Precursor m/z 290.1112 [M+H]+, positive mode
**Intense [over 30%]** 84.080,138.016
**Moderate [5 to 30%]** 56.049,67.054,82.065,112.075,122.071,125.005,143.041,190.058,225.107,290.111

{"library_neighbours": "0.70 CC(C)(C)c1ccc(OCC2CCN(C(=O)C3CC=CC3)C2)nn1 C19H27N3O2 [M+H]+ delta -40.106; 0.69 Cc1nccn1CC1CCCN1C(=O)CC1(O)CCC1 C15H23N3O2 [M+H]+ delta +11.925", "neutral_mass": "289.1038", "formula": "C12H14F3N3O2", "smiles": "Cc1nc(N2CCCC(C(=O)O)C2)cc(C(F)(F)F)n1", "instrument": "Orbitrap ID-X", "collision_energy": "NCE 60"}
